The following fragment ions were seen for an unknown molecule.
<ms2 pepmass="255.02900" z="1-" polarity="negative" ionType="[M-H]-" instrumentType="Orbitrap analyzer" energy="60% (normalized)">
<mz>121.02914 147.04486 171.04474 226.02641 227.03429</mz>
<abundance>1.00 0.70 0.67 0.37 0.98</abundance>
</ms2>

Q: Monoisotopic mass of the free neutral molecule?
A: 256.0372
Q: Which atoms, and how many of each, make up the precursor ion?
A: C14H7O5-
Q: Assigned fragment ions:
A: 227.03429 C13H7O4-, 226.02641 C13H6O4-, 121.02914 C7H5O2-
Q: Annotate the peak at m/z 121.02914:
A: C7H5O2-
Q: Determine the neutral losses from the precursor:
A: CO (carbon monoxide) to 227.03429
Q: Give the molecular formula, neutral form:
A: C14H8O5
Q: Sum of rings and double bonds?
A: 11
Q: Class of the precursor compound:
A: Benzenoids > Anthracenes > Anthraquinones
Q: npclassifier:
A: Polyketides; Polycyclic aromatic polyketides; Anthraquinones and anthrones
Q: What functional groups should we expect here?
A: ketone; phenol; benzene ring
Q: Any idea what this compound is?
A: Purpurin
Q: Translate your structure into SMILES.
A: O=C1c2ccccc2C(=O)c2c(O)c(O)cc(O)c21
Q: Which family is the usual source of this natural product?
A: Rubiaceae
